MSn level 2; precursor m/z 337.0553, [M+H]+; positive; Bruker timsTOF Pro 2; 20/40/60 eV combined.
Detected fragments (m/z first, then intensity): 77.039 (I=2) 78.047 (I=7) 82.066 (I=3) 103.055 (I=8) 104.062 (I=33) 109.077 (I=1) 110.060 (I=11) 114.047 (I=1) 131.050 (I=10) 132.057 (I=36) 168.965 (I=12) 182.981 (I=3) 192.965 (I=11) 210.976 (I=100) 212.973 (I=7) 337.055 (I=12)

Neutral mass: 336.0473. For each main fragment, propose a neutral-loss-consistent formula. 210.976 C9H8BrO+, 132.057 C9H8O+, 104.062 C8H8+. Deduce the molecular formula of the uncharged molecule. C15H17BrN2O2. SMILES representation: CCc1nc(CNC(=O)c2cc(Br)ccc2CC)co1.
